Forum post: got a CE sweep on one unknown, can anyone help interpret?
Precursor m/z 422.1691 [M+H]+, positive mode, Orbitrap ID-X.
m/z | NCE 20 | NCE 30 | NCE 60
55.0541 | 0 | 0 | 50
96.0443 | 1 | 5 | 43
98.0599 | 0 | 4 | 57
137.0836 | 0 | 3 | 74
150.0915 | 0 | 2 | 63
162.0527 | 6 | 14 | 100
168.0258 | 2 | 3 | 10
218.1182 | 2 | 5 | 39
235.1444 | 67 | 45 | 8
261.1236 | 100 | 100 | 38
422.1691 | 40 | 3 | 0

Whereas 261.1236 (C14H17N2O3+) is the most intense fragment under gentle conditions, 162.0527 (C7H7F3N+) prevails under harsh ones.
{"fragments": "261.1236 C14H17N2O3+; 235.1444 C13H19N2O2+; 162.0527 C7H7F3N+; 150.0915 C9H12NO+; 137.0836 C8H11NO+; 98.0599 C5H8NO+; 96.0443 C5H6NO+; 55.0541 C4H7+", "formula": "C21H22F3N3O3", "smiles": "CCOc1ccc(N2CC(CNC(=O)Nc3ccc(C(F)(F)F)cc3)CC2=O)cc1"}
